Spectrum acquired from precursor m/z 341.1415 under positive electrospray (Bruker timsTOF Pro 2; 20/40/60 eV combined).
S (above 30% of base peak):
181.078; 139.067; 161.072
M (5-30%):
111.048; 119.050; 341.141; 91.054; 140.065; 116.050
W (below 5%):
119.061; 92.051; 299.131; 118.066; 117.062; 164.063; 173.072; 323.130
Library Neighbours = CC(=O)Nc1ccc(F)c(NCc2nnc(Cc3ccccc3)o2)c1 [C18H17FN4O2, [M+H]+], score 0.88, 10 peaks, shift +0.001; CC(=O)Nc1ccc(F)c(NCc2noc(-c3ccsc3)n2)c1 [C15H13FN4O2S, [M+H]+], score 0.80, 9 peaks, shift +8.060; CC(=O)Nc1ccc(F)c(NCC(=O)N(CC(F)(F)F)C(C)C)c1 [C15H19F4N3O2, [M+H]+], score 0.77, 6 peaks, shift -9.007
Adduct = [M+H]+
Formula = C18H17FN4O2
Precursor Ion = C18H18FN4O2+
Fragments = 181.078 C9H10FN2O+, 139.067 C7H8FN2+, 111.048 C6H6FN+
Smiles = c1(F)ccc(NC(C)=O)cc1NCc1nnc(-c2ccccc2C)o1
Name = N-[4-fluoro-3-({[5-(2-methylphenyl)-1,3,4-oxadiazol-2-yl]methyl}amino)phenyl]acetamide
